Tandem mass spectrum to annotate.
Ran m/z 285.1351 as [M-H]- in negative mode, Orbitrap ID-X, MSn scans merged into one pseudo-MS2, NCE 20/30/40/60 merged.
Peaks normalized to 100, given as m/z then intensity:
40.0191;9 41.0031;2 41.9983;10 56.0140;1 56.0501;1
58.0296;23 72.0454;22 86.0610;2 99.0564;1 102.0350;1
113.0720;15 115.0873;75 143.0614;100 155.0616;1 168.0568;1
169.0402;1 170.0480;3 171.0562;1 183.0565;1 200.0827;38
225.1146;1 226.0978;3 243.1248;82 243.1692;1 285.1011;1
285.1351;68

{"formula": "C15H18N4O2", "smiles": "CC(=O)NCCN(C)C(=O)c1ccccc1-c1ncc[nH]1"}
